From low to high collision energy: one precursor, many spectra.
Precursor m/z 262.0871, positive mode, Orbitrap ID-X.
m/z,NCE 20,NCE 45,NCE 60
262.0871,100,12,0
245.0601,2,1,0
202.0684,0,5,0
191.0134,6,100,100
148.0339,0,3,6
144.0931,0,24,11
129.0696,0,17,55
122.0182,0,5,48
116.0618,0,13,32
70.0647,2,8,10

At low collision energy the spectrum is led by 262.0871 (C12H15F3NS+); at high energy, 191.0134 (C8H6F3S+) takes over.
Adduct	[M+H]+
Fragments	191.0134 C8H6F3S+, 144.0931 C11H12+, 129.0696 C10H9+, 122.0182 C7H6S+, 116.0618 C9H8+, 70.0647 C4H8N+
Formula	C12H14F3NS
Smiles	FC(F)(F)Sc1ccc(C2CCCNC2)cc1
